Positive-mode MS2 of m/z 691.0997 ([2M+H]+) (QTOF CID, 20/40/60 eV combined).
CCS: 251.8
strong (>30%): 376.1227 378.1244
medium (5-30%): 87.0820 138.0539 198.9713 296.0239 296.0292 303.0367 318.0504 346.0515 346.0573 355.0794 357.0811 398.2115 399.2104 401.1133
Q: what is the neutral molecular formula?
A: C15H12ClN5OS
Q: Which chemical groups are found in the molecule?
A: amide, thioether, benzene ring, aryl chloride
Q: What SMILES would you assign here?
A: CSc1ccc(Cl)c(C(=O)Nc2ccc(-c3nnn[nH]3)cc2)c1
